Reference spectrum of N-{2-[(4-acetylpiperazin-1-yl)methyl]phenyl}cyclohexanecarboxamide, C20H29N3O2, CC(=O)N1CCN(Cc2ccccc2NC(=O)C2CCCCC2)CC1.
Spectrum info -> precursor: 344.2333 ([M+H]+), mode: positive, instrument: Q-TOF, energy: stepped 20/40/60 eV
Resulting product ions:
-----
pk 83.0856 0.36
pk 91.0546 0.03
pk 106.0655 0.70
pk 108.0806 0.02
pk 134.0605 0.14
pk 216.1387 1.00
pk 344.2339 0.90
-----
